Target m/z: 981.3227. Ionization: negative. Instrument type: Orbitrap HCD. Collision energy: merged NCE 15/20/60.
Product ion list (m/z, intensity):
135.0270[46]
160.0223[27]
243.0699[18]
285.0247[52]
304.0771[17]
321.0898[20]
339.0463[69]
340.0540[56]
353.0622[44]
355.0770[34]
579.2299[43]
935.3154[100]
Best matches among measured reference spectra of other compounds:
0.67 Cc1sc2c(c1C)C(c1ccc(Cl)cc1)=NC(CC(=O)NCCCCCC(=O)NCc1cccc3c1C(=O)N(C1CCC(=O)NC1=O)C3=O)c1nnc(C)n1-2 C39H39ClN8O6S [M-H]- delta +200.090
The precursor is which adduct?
[M+HCOO]-
Proposed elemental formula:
C48H54Cl2N10O2S2
Which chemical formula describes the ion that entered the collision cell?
C49H55Cl2N10O4S2-
Exercise: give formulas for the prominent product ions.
935.3154 C48H53Cl2N10O2S2-
Determine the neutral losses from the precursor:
CH2O2 (formic acid from the adduct) to 935.3154
Double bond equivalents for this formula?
26
Detected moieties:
amide, benzene ring, thiophene, aryl chloride, long alkyl chain
Can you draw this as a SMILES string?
Cc1sc2c(c1C)C(c1ccc(Cl)cc1)=NC(CC(=O)NCCCCCCCCCCNC(=O)CC1N=C(c3ccc(Cl)cc3)c3c(sc(C)c3C)-n3c(C)nnc31)c1nnc(C)n1-2
